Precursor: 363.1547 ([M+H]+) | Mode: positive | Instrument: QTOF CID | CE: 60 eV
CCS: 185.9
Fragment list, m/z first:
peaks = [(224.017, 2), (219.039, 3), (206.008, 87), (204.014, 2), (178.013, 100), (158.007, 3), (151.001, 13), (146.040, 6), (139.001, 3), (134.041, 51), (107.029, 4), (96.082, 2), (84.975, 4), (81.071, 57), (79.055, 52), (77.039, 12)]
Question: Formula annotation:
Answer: C19H23FN2O2S
Question: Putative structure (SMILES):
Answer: CCOC1CC(N(C)C(=O)c2csc(-c3ccccc3F)n2)C1(C)C
Question: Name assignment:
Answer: N-(3-ethoxy-2,2-dimethylcyclobutyl)-2-(2-fluorophenyl)-N-methyl-1,3-thiazole-4-carboxamide
